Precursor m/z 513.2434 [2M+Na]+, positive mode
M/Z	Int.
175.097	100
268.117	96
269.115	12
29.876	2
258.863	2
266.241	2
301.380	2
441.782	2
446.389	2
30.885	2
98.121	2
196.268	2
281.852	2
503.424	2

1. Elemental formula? C12H15N5O
2. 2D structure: O=C(c1ccc[nH]1)N1CCCCC1c1nc[nH]n1
3. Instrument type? Bruker timsTOF Pro 2
4. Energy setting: 60 eV
5. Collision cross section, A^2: 219.1
